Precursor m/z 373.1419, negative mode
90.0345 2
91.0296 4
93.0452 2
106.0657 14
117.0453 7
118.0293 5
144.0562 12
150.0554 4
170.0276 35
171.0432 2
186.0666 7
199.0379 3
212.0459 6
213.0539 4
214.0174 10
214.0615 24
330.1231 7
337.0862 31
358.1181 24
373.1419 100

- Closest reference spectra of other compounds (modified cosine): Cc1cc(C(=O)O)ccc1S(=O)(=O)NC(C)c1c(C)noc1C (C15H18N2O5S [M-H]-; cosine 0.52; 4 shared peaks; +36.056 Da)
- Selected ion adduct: [M-H]-
- So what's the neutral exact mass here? 374.1491
- What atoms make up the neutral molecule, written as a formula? C20H18N6O2
- Ion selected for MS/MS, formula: C20H17N6O2-
- Fragment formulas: 358.1181 C19H14N6O2-, 214.0615 C11H8N3O2-, 212.0459 C11H6N3O2-, 186.0666 C10H8N3O-, 144.0562 C8H6N3-
- Which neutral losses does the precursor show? CH3 (a methyl radical) to 358.1181
- Annotated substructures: amide; methoxy; benzene ring; pyridine; pyrazole
- Putative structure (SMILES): COc1cccc(-c2cc(NC(=O)c3cccc(-n4cccn4)n3)n(C)n2)c1
- Instrument: Orbitrap ID-X
- Collision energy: stepped or merged NCE 20/45/60
